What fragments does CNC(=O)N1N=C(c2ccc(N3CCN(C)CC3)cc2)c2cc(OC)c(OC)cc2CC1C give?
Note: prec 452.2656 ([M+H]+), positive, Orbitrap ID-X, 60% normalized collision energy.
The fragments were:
[58.065,74] [70.065,45] [176.071,50] [176.131,46] [177.079,100] [177.092,28] [204.102,48] [352.203,25].
